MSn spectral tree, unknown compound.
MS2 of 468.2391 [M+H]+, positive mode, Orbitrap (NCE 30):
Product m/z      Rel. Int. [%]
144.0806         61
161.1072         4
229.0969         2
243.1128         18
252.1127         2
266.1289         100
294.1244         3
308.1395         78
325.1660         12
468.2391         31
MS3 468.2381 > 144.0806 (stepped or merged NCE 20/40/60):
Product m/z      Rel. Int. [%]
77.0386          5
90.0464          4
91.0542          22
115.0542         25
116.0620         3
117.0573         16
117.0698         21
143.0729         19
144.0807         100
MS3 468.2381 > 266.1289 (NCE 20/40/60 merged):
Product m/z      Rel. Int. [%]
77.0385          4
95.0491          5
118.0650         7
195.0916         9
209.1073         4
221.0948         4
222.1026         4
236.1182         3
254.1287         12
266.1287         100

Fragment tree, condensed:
C28H30N5O2+ -(C18H20N4O2)-> C10H10N+
C28H30N5O2+ -(C12H14N2O)-> C16H16N3O+
Molecular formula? C28H29N5O2. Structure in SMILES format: COc1nc2c(c(C)nn2-c2ccccc2)c(C)c1CCC(=O)NCCc1c[nH]c2ccccc12. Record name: N-[2-(1H-INDOL-3-YL)ETHYL]-3-{6-METHOXY-3,4-DIMETHYL-1-PHENYL-1H-PYRAZOLO[3,4-B]PYRIDIN-5-YL}PROPANAMIDE.
